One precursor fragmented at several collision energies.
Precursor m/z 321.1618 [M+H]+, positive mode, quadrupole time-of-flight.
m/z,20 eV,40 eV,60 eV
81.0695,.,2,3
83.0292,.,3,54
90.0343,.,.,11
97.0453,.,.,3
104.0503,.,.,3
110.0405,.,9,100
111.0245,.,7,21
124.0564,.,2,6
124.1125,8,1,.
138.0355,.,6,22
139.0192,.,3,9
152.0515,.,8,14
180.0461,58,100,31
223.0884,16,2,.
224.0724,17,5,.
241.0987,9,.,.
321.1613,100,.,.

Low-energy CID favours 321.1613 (C17H22FN2O3+), whereas high-energy CID favours 110.0405 (C6H5FN+).
1. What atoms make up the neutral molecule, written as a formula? C17H21FN2O3
2. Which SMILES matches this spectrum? CC(=O)Nc1ccc(F)c(C(=O)N2CCOC3CCCCC32)c1
